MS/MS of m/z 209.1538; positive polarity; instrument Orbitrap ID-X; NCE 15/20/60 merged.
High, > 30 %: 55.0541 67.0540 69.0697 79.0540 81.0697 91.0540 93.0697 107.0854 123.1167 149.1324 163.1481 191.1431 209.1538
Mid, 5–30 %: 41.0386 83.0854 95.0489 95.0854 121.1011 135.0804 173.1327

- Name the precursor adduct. [M+H-H2O]+
- What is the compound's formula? C13H22O3
- State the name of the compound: (2S)-2-(6-hydroxy-6-methyloctyl)-2H-furan-5-one
- Putative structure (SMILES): CCC(C)(O)CCCCCC1C=CC(=O)O1
- Reported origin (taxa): Streptomyces koyangensis, Streptomyces albidoflavus
